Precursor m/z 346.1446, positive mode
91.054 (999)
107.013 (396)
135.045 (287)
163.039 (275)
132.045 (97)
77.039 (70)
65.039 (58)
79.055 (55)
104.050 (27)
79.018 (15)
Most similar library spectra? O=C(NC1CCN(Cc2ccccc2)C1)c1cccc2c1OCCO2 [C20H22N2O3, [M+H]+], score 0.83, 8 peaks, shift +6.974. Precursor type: [M+H]+. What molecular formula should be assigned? C22H19NO3. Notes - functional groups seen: amide, benzene ring. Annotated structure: c1ccc(Cc2ccccc2NC(=O)c2ccc3c(c2)OCCO3)cc1. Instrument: Bruker timsTOF Pro 2. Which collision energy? 60 eV. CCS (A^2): 178.8.
